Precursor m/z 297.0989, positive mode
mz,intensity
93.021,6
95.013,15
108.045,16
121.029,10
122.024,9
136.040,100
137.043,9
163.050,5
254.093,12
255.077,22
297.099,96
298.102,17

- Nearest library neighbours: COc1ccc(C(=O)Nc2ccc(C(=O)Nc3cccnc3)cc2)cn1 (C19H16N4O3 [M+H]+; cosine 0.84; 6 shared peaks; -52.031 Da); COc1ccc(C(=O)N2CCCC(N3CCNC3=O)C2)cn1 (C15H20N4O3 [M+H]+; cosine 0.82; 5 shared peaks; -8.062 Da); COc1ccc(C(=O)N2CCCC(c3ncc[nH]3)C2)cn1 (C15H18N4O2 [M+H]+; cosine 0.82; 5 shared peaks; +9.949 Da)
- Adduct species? [M+H]+
- Exact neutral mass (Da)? 296.0909
- Possible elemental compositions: C10H15F3N4OS (-0.8 ppm), C15H12N4O3 (+2.3 ppm), C11H20O7S (-4.6 ppm), C10H21ClN4S2 (+6.8 ppm), C10H18FN2O5P (-7.1 ppm); 40 CHNOPSFCl formulas within 10 ppm
- Formula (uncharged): C15H12N4O3
- Assigned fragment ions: 136.040 C7H6NO2+, 121.029 C7H5O2+, 108.045 C6H6NO+
- Can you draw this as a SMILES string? COc1ccc(C(=O)Nc2ccc(-c3nnco3)cc2)cn1
- Instrument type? Bruker timsTOF Pro 2
- Energy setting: 20/40/60 eV combined
- Collision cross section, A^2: 175.1
